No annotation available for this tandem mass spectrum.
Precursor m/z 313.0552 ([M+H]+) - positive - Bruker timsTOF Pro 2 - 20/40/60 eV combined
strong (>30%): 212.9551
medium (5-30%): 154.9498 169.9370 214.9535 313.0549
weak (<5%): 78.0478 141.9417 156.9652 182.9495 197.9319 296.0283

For [M+H]+ the neutral molecule weighs 313.0552 - 1.0073 = 312.0479.
The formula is C13H17BrN2O2 (+1.9 ppm, RDBE 6).
Top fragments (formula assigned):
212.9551 C8H6BrO2+, loss of C5H12N2
197.9319 C7H3BrO2+, loss of C6H15N2
169.9370 C6H3BrO+, loss of C7H15N2O
154.9498 C6H4Br+, loss of C7H14N2O2
Substructure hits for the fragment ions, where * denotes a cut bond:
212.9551 *C(=O)c1ccc(Br)cc1OC
197.9319 *Oc1cc(Br)ccc1C(*)=O
169.9370 *Oc1cc(Br)ccc1*
154.9498 *c1ccc(Br)cc1*
Top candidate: 1-(4-bromo-2-methoxybenzoyl)piperidin-4-amine, C13H17BrN2O2, SMILES COc1cc(Br)ccc1C(=O)N1CCC(N)CC1
Remember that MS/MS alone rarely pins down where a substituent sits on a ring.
